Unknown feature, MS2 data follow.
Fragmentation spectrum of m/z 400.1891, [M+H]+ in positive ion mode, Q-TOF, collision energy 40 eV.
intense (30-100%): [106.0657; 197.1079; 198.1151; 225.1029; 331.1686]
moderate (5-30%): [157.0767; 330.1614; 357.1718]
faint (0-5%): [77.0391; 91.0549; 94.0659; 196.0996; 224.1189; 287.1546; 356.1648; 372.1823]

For [M+H]+ the neutral molecule weighs 400.1891 - 1.0073 = 399.1818.
Of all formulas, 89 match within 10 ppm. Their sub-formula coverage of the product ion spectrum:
C12H30N7O4PS +0.2 ppm, 98%
C19H22FN7O2 -0.2 ppm, 100%
C20H26N5O2P -1.5 ppm, 100%
C22H21N7O +2.7 ppm, 100%
Fragment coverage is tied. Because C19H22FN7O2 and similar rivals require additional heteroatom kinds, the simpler C22H21N7O is chosen (+2.7 ppm; RDBE 16).
With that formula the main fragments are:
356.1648 C20H18N7+, loss of C2H4O
330.1614 C21H20N3O+, loss of CH2N4
225.1029 C14H13N2O+, loss of C8H9N5
198.1151 C13H14N2+, loss of C9H8N5O
197.1079 C13H13N2+, loss of C9H9N5O
157.0767 C10H9N2+, loss of C12H13N5O
106.0657 C7H8N+, loss of C15H14N6O
Likely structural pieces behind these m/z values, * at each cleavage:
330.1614 *Cc1ccc(NC(=O)C2CCn3c(cnc3-c3ccccc3)C2)cc1
225.1029 *C(=O)C1CCn2c(cnc2-c2ccccc2)C1
198.1151 *C1CCn2c(cnc2-c2ccccc2)C1
197.1079 *C1CCn2c(cnc2-c2ccccc2)C1
We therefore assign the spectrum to O=C(Nc1ccc(Cc2nnn[nH]2)cc1)C1CCn2c(cnc2-c2ccccc2)C1, a compound of formula C22H21N7O.
